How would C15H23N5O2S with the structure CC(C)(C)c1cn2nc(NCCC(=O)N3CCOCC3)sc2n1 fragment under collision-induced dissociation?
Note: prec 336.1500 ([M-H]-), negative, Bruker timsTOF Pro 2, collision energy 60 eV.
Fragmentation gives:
{"peakList": [[139.033, 999], [112.022, 360], [86.061, 356, "C4H8NO-"], [154.056, 270], [128.071, 260, "C6H10NO2-"], [84.046, 98, "C4H6NO-"], [140.082, 74], [97.994, 35], [155.068, 33], [153.046, 22]]}
